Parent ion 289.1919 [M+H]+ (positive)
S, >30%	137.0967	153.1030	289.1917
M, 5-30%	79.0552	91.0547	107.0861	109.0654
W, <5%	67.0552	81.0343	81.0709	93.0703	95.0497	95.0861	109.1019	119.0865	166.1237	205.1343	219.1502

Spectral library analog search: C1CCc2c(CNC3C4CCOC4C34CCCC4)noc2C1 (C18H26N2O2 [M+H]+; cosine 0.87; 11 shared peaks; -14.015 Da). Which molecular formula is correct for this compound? C17H24N2O2. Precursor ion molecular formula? C17H25N2O2+. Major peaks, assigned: 153.1030 C8H13N2O+; 137.0967 C9H13O+; 79.0552 C6H7+. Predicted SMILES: C1CCc2c(CNC3C4CCOC4C34CCC4)noc2C1. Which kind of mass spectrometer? Bruker timsTOF Pro 2. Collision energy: 20 eV. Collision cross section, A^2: 172.2.
